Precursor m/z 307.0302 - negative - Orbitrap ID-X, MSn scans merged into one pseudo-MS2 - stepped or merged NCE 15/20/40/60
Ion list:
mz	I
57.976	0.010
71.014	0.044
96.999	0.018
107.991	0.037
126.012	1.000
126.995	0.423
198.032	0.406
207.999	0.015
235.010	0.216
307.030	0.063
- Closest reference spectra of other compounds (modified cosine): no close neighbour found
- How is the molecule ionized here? [M-H]-
- What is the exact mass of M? 308.0386
- Which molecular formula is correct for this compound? C14H13ClN2O2S
- SMILES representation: CC(Oc1ccc(Cl)cc1)C(=O)NN=Cc1ccsc1
